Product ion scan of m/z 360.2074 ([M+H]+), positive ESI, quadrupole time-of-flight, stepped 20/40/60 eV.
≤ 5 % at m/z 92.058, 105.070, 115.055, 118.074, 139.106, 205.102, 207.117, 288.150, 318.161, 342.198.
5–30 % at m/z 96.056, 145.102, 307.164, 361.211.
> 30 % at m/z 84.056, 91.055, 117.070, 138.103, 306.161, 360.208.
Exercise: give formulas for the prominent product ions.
306.161 C19H20N3O+; 138.103 C7H12N3+; 117.070 C9H9+; 91.055 C7H7+; 84.056 C3H6N3+
Assigned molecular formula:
C23H25N3O
How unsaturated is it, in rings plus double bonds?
13
Does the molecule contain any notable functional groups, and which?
amide; benzene ring; pyrazole
Can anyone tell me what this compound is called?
N-[1-(cyclopropylmethyl)-1H-pyrazol-5-yl]-2,4-diphenylbutanamide
Which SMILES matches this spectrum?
O=C(Nc1ccnn1CC1CC1)C(CCc1ccccc1)c1ccccc1
